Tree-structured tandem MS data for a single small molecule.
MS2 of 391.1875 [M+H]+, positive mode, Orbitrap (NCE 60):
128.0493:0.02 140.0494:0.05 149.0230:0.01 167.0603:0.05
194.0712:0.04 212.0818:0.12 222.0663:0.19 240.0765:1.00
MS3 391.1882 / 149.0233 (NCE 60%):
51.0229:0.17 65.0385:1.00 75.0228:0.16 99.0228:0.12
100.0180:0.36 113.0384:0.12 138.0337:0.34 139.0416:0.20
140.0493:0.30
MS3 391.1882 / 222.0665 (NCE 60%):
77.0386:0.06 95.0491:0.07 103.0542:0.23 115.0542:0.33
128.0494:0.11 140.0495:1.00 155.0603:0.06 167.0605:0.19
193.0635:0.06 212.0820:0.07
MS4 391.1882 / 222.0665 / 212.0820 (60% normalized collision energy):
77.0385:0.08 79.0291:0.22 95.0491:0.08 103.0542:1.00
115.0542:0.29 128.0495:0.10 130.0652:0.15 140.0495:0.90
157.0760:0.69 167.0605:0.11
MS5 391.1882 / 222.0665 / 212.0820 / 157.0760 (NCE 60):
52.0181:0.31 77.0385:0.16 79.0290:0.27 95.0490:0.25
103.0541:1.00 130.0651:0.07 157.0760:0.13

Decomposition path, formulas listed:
C21H23N6O2+, minus C8H15N3O gives C13H8N3O+
Composition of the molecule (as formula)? C21H22N6O2. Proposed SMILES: C1CNC(=O)N1C1CCN(C(=O)c2cnn3c(-c4ccccc4)ccnc23)CC1.
